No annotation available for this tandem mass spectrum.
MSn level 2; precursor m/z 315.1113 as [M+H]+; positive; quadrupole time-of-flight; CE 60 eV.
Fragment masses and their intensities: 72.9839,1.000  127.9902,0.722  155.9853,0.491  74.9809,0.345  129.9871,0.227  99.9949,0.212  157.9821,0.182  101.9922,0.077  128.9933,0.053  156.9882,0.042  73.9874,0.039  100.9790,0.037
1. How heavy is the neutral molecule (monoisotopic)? 314.1033
2. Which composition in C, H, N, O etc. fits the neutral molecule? C14H19ClN2O4
3. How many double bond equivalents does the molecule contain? 6
4. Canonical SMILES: COC(=O)CCCNC(=O)c1cnc(OC(C)C)c(Cl)c1
